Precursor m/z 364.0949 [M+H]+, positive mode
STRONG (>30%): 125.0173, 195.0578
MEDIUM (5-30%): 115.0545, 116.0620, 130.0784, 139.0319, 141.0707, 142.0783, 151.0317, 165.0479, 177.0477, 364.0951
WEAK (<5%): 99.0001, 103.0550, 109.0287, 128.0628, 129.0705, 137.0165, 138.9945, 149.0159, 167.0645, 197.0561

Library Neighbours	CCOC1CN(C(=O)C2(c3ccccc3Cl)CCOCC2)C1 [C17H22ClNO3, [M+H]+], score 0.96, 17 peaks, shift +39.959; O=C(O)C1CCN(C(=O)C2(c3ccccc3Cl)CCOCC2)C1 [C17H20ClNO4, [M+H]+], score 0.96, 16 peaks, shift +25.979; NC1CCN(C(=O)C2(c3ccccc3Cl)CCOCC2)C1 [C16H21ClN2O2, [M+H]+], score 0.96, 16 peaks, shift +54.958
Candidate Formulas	C18H18ClNO5 (+0.8 ppm), C12H13N9O3S (+3.9 ppm), C25H11F2N (+4.6 ppm), C16H17ClF3NO3 (+7.5 ppm), C13H15F6NO4 (-8.0 ppm); 111 CHNOPSFCl formulas within 10 ppm
Formula	C18H18ClNO5
Fragments	195.0578 C11H12ClO+, 151.0317 C9H8Cl+, 142.0783 C11H10+, 139.0319 C8H8Cl+, 125.0173 C7H6Cl+
Diagnostic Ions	125.0173 = chlorobenzyl
Smiles	O=C(O)c1ccc(CNC(=O)C2(c3ccccc3Cl)CCOCC2)o1
Instrument	Bruker timsTOF Pro 2
Collision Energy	stepped 20/40/60 eV
Ccs	174.5
